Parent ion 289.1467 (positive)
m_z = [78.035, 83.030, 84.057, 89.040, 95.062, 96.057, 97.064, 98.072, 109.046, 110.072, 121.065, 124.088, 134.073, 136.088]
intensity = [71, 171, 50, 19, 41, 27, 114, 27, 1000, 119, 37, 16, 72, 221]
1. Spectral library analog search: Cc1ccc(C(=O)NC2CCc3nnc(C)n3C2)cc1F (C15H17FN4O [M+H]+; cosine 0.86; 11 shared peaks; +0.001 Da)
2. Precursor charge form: [M+H]+
3. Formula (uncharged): C15H17FN4O
4. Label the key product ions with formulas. 121.065 C8H9O+, 109.046 C7H6F+, 97.064 C6H9O+, 84.057 C3H6N3+
5. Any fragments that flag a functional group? 109.046 = fluorobenzyl
6. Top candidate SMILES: Cc1nc2n(n1)CC(NC(=O)Cc1ccc(F)cc1)CC2
7. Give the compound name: 2-(4-fluorophenyl)-N-{2-methyl-5H,6H,7H,8H-[1,2,4]triazolo[1,5-a]pyridin-6-yl}acetamide
8. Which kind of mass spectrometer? Bruker timsTOF Pro 2
9. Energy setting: 60 eV
10. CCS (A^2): 168.3
